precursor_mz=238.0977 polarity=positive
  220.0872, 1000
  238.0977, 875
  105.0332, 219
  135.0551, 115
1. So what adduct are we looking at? [M+H]+
2. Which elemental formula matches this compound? C14H11N3O
3. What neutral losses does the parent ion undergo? H2O (water) to 220.0872
4. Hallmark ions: 105.0332 = benzoyl
5. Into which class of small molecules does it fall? Pyrrolopyridines
6. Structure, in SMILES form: O=C(Nc1cc2cc[nH]c2cn1)c1ccccc1
7. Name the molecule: OAC1
8. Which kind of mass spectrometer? Orbitrap ID-X
9. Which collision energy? NCE 20
